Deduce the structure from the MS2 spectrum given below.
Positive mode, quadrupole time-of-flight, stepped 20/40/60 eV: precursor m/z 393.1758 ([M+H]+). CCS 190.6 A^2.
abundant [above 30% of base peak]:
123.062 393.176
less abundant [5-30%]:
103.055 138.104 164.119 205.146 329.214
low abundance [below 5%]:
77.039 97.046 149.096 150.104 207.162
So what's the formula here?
C19H25FN4O2S
Which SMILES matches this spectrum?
Cc1ccc(CS(=O)(=O)N2CCN(c3nccc(C(C)C)n3)CC2)cc1F
